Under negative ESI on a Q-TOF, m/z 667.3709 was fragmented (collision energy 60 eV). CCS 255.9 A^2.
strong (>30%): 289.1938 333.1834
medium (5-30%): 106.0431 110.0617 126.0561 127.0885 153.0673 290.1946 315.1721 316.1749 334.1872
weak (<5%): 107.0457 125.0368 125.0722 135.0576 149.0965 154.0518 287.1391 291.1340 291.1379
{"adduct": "[2M-H]-", "formula": "C18H26N2O4", "groups": "carboxylic acid; amide; tertiary amine; benzene ring; pyrrolidine", "smiles": "CC(C)Oc1ccc(CCNC(=O)CN2CCCC2C(=O)O)cc1"}
